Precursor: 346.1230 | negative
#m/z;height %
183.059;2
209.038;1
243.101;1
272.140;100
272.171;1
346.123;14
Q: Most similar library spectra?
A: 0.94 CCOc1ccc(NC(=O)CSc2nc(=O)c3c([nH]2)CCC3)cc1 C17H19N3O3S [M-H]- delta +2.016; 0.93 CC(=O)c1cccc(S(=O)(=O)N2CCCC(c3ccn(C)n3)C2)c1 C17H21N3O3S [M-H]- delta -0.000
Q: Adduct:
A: [M-H]-
Q: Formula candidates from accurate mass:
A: C17H21N3O3S (-0.2 ppm), C17H18F5NO (-1.7 ppm), C11H27Cl2N5OS (-3.1 ppm), C11H24Cl2FN5O2 (+3.4 ppm); 37 CHNOPSFCl formulas within 5 ppm
Q: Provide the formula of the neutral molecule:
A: C17H21N3O3S
Q: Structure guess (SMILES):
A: CCCc1cc(=O)nc(SCC(=O)Nc2ccc(OCC)cc2)[nH]1
Q: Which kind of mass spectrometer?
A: Orbitrap ID-X
Q: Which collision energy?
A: NCE 20%
